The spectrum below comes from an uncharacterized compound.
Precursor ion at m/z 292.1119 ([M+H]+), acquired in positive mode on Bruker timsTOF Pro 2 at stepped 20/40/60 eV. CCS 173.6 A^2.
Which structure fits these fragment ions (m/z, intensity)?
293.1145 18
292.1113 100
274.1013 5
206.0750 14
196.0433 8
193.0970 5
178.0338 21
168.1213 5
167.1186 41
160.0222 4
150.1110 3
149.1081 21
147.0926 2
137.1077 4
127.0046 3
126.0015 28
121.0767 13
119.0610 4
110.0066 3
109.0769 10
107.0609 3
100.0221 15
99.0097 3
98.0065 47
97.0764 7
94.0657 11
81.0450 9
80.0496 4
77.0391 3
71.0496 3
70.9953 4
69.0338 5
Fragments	206.0750 C10H12N3S+, 178.0338 C9H8NOS+, 167.1186 C9H15N2O+, 149.1081 C9H13N2+, 126.0015 C5H4NOS+, 121.0767 C7H9N2+, 100.0221 C4H6NS+, 98.0065 C4H4NS+
Formula	C14H17N3O2S
Rdbe	8
Smiles	N(C(=O)C1CCOC1c1cnn(CC)c1)c1ccsc1
